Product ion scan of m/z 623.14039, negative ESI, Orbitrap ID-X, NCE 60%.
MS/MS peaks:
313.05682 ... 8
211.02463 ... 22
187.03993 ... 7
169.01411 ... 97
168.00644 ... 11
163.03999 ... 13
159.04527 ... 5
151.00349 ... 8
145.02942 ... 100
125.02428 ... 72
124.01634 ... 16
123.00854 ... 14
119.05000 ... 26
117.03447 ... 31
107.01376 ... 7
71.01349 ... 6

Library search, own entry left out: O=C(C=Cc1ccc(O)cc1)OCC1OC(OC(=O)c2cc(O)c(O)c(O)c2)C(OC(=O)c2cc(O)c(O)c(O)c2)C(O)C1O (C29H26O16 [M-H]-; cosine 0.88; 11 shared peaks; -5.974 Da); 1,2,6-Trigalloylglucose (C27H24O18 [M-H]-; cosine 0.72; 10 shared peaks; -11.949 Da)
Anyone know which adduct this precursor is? [M-H]-
Candidate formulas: C22H31Cl2F5N6O3S (+0.2 ppm), C31H28O14 (-0.4 ppm), C26H22F6N8O2S (-2.2 ppm), C33H30F2O6S2 (+4.0 ppm); 551 CHNOPSFCl formulas within 5 ppm
Neutral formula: C31H28O14
Can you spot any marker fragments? 169.01411 = gallate; 163.03999 = coumarate
What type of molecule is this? Tannins
Elucidated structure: C1(O)C(O)C(COC(=O)C=Cc2ccc(O)cc2)OC(OC(=O)c2cc(O)c(O)c(O)c2)C1OC(=O)C=Cc1ccc(O)cc1
